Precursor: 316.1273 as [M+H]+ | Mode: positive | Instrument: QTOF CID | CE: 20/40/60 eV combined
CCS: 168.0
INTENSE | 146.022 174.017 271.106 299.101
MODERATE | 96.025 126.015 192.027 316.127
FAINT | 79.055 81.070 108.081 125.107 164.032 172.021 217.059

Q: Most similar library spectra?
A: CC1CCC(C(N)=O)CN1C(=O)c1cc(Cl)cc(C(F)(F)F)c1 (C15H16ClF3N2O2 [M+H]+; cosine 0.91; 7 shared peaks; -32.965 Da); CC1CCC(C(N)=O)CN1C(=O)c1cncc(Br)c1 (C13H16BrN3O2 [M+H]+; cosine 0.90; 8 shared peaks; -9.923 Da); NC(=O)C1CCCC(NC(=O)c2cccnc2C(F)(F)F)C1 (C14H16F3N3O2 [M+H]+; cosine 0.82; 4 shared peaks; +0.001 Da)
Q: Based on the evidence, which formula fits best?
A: C14H16F3N3O2
Q: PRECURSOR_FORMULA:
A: C14H17F3N3O2+
Q: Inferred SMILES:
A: CC1CCC(C(N)=O)CN1C(=O)c1ccc(C(F)(F)F)nc1
